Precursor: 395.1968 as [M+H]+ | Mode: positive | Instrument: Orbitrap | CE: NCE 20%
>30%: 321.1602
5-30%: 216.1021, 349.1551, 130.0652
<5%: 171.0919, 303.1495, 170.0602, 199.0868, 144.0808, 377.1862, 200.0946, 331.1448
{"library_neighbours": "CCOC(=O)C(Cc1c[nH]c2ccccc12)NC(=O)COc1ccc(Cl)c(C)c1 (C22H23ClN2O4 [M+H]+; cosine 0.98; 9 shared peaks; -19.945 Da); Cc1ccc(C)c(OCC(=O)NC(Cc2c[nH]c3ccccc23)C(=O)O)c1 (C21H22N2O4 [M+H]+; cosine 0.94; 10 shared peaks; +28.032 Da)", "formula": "C23H26N2O4", "neutral_losses": "C2H6O (ethanol) to 349.1551", "groups": "ester, amide, benzene ring, indole", "smiles": "CCOC(=O)C(Cc1c[nH]c2ccccc12)NC(=O)COc1ccc(CC)cc1"}
